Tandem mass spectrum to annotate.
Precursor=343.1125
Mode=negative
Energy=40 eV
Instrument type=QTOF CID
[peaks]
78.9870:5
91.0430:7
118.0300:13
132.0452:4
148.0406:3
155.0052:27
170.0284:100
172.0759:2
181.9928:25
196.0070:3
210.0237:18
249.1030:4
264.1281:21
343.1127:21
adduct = [M-H]-
formula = C18H20N2O3S
smiles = CC1Cc2ccccc2N1CC(=O)Nc1cccc(S(C)(=O)=O)c1
